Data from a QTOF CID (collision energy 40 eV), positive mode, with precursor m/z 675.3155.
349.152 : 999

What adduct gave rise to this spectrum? [2M+Na]+
Assigned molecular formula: C19H22N2O3
Which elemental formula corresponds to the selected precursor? C38H44N4NaO6+
Write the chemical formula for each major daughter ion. 349.152 C19H22N2NaO3+
